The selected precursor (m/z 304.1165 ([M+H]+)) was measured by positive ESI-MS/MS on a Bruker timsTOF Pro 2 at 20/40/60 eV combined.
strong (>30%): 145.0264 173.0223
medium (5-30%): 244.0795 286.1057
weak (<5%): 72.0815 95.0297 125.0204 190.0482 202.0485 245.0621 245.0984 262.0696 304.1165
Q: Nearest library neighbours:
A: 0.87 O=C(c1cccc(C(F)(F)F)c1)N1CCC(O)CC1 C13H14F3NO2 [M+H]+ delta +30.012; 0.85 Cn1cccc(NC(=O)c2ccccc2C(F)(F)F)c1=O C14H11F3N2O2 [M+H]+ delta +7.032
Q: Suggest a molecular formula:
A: C14H16F3NO3
Q: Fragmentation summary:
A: 286.1057 C14H15F3NO2+, 244.0795 C11H12F2NO3+, 202.0485 C9H7F3NO+, 173.0223 C10H5O3+, 145.0264 C7H4F3+
Q: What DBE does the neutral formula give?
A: 6
Q: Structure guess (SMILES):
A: CC(C)N(CCC(=O)O)C(=O)c1ccc(C(F)(F)F)cc1
